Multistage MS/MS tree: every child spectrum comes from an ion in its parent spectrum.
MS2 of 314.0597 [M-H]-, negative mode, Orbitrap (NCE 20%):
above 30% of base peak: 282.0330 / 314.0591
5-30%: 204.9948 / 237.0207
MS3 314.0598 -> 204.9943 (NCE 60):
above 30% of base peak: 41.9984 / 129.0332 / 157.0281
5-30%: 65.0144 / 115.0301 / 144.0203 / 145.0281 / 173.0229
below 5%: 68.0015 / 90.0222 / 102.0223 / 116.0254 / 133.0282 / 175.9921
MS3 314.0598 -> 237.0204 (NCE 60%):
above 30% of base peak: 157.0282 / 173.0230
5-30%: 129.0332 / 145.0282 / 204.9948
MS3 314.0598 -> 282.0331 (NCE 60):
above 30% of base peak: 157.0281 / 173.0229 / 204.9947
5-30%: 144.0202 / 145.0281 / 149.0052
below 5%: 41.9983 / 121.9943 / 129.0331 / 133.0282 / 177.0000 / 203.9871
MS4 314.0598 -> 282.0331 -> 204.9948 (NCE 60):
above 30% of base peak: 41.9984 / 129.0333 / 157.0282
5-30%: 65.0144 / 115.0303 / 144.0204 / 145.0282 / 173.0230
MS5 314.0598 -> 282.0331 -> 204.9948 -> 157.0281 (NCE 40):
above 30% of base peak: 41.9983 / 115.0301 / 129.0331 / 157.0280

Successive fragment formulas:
C15H12N3O3S- -(C7H9O)-> C8H3N3O2S-
C15H12N3O3S- -(C6H5)-> C9H7N3O3S-
C15H12N3O3S- -(CH4O)-> C14H8N3O2S- -(C6H5)-> C8H3N3O2S- -(OS)-> C8H3N3O-
Q: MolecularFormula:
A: C15H13N3O3S
Q: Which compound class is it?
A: Benzimidazoles
Q: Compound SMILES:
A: COC(=O)Nc1nc2ccc([S+]([O-])c3ccccc3)cc2[nH]1
